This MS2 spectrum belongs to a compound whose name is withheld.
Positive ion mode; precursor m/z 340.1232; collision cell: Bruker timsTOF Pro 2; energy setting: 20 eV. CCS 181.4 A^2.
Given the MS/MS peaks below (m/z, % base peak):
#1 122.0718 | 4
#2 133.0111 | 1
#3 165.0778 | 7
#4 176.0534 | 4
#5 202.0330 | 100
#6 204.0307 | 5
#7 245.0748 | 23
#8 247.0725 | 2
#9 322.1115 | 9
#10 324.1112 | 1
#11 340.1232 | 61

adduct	[M+H]+
formula	C17H17N5OS
groups	amide, aniline nitrogen, benzene ring, thiazole, pyrimidine
smiles	C(CNC(=O)c1sc(C)nc1-c1ccccc1)Nc1ncccn1
